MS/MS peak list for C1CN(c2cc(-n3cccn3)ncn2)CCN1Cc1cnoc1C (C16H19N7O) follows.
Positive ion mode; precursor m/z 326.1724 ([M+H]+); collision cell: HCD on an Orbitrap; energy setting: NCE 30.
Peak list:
strong (>30%): 96.044 188.093 231.135
medium (5-30%): 54.034 326.172
weak (<5%): 43.018 214.109 229.120
